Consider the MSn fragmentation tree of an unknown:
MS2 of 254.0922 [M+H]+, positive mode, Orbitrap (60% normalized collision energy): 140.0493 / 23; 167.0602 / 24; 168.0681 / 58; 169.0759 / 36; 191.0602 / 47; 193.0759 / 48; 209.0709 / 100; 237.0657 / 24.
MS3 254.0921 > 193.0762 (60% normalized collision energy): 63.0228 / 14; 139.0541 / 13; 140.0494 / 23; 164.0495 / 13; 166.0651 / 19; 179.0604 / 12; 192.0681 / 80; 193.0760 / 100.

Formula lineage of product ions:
C14H12N3O2+ -(CH3NO2)-> C13H9N2+
- What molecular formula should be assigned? C14H11N3O2
- Suggested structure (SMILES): Cc1nn(-c2ccccc2)c2ncc(C(=O)O)cc12
